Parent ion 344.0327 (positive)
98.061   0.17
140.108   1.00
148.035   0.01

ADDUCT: [M+H]+
NEUTRAL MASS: 343.0242
FORMULA: C14H18BrNO2S
GROUPS: amide, benzene ring, pyrrolidine, aryl bromide
SMILES: O=C(CCCS(=O)c1ccc(Br)cc1)N1CCCC1
NAME: 4-(4-bromobenzenesulfinyl)-1-(pyrrolidin-1-yl)butan-1-one
INSTRUMENT: Bruker timsTOF Pro 2
COLLISION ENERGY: 40 eV
